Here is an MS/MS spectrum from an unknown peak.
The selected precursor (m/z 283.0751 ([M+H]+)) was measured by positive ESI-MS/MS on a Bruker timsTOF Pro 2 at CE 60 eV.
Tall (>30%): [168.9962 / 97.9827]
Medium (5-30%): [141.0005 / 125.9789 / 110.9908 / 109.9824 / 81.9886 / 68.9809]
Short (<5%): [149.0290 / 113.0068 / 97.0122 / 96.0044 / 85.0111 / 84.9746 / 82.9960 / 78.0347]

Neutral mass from [M+H]+: 283.0751 - 1.0073 = 282.0678 Da.
Note: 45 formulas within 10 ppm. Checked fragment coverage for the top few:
C12H14N2O4S +1.4 ppm, 100%
C10H16F2N2OS2 +2.2 ppm, 89%
C7H15ClN6O2S +4.4 ppm, 95%
C10H11FN6OS -7.4 ppm, 96%
C12H14F4OS -8.2 ppm, 94%
We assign C12H14N2O4S, which fits the MS/MS peaks best (+1.4 ppm; RDBE = 7).
Main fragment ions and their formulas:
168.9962 C7H5O3S+, loss of C5H10N2O
141.0005 C6H5O2S+, loss of C6H10N2O2
125.9789 C5H2O2S+, loss of C7H13N2O2
110.9908 C5H3OS+, loss of C7H12N2O3
109.9824 C5H2OS+, loss of C7H13N2O3
97.9827 C4H2OS+, loss of C8H13N2O3
85.0111 C4H5S+, loss of C8H10N2O4
82.9960 C4H3S+, loss of C8H12N2O4
81.9886 C4H2S+, loss of C8H13N2O4
Bond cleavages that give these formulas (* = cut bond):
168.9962 *C(=O)c1ccc(C(=O)OC)s1
141.0005 *c1ccc(C(=O)OC)s1
125.9789 *OC(=O)c1ccc(*)s1
85.0111 *c1ccc(*)s1
Here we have methyl 5-[(6-oxopiperidin-3-yl)carbamoyl]thiophene-2-carboxylate, C12H14N2O4S, whose SMILES is COC(=O)c1ccc(C(=O)NC2CCC(=O)NC2)s1.
